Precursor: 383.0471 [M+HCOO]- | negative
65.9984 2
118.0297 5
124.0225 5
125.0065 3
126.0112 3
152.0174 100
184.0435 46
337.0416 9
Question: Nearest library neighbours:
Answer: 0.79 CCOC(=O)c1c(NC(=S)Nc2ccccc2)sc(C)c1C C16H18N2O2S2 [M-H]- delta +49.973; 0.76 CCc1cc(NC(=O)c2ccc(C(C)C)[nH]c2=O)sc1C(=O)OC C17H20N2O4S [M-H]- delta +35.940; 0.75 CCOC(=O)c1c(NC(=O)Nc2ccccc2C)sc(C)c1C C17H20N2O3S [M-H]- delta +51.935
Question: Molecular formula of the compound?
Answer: C15H15ClN2O3S
Question: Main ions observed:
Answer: 337.0416 C15H14ClN2O3S-, 184.0435 C8H10NO2S-, 152.0174 C7H6NOS-, 125.0065 C6H5OS-, 124.0225 C6H6NS-, 118.0297 C7H4NO-
Question: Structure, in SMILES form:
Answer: COC(=O)c1c(NC(=O)Nc2cccc(Cl)c2)sc(C)c1C
Question: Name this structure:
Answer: methyl 2-{[(3-chloroanilino)carbonyl]amino}-4,5-dimethyl-3-thiophenecarboxylate
Question: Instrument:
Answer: Orbitrap ID-X, MSn scans merged into one pseudo-MS2
Question: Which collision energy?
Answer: NCE 15/20/40/60 merged
